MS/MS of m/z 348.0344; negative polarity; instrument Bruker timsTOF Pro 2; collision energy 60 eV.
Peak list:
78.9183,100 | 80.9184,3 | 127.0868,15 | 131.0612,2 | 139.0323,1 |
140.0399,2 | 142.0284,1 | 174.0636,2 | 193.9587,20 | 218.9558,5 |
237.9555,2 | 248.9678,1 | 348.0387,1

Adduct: [M-H]-
Formula: C15H16BrN3O2
Rdbe: 9
Groups: amide; benzene ring; indole; piperidine; aryl bromide
Smiles: NC(=O)C1CCN(C(=O)c2c[nH]c3ccc(Br)cc23)CC1
